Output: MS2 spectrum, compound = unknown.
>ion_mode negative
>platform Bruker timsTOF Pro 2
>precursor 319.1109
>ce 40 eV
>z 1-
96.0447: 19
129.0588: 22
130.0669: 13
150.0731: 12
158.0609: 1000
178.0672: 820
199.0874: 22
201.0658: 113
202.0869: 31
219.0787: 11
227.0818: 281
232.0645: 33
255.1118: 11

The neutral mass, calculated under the [M-H]- assumption, is 319.1109 + 1.0073 = 320.1182 Da.
Elemental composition C16H17FN2O4 (+2.9 ppm, RDBE 9), picked from 59 formulas within 10 ppm.
Going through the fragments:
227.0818 C13H11N2O2-, loss of C3H5FO2
202.0869 C12H12NO2-, loss of C4H4FNO2
201.0658 C11H9N2O2-, loss of C5H7FO2
178.0672 C10H9FNO-, loss of C6H7NO3
158.0609 C10H8NO-, loss of C6H8FNO3
Explained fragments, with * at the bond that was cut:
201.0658 *NC(=O)c1cc(N2CCCC2=O)ccc1*
178.0672 *c1cc(N2CCCC2=O)ccc1F
158.0609 *c1ccc(N2CCCC2=O)cc1*
The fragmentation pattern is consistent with O=C(NC1(C(=O)O)CCC1)c1cc(N2CCCC2=O)ccc1F, formula C16H17FN2O4.
